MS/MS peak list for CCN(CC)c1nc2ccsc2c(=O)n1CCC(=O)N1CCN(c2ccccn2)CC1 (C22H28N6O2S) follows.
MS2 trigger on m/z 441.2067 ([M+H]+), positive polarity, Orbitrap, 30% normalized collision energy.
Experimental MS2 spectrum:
218.1289|34 C12H16N3O+;
224.0853|100 C10H14N3OS+;
250.0647|5 C11H12N3O2S+;
278.0962|88;
441.2068|3 C22H29N6O2S+
